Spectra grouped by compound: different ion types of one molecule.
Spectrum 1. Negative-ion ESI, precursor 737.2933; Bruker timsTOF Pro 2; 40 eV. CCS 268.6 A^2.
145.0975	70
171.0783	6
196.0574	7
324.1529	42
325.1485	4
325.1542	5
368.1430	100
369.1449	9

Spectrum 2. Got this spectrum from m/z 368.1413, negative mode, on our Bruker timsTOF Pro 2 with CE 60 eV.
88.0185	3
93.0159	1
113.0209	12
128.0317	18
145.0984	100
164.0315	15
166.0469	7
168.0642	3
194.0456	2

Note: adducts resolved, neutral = 369.1503 from 737.2933 as [2M-H]-; 369.1486 from 368.1413 as [M-H]-.
- Give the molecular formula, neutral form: C17H21F2N3O4
- Main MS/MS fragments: from the [M-H]- precursor, 166.0469 C9H6F2N-; 164.0315 C9H4F2N-; 145.0984 C6H13N2O2-; 128.0317 C6H4F2N-; 113.0209 C6H3F2-
- Please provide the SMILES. CN(C)CCN(CC(=O)O)C(=O)C1CCN(c2ccc(F)c(F)c2)C1=O
- Name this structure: 2-{1-[1-(3,4-difluorophenyl)-2-oxopyrrolidin-3-yl]-N-[2-(dimethylamino)ethyl]formamido}acetic acid
